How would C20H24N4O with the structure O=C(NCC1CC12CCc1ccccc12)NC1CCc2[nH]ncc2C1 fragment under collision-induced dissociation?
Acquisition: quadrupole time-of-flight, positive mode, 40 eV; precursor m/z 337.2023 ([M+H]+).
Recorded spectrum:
major, > 30 %: [121.077 [C7H9N2+], 129.071 [C10H9+], 157.102 [C12H13+]]
moderate, 5–30 %: [115.055 [C9H7+], 142.078 [C11H10+], 164.082 [C8H10N3O+]]
minor, ≤ 5 %: [91.055 [C7H7+], 94.066 [C6H8N+], 128.063 [C10H8+], 138.103 [C7H12N3+], 174.127 [C12H16N+]]
